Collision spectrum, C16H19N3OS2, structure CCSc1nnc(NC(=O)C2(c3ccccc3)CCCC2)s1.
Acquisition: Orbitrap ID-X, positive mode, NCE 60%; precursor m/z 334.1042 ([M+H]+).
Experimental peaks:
strong (>30%): 91.0539 145.1010
medium (5-30%): 67.0539 133.9839 162.0154
